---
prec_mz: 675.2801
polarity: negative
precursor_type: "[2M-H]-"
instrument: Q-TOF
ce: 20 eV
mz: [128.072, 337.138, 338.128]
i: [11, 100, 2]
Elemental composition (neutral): C17H20F2N2O3. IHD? 8. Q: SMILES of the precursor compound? O=C(O)C1CCN(C(=O)NCC2(c3ccc(F)cc3F)CC2)CC1.
